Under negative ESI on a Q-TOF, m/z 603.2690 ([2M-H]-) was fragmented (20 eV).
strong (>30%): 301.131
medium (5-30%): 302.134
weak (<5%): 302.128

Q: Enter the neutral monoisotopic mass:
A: 302.1379
Q: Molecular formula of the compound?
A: C15H18N4O3
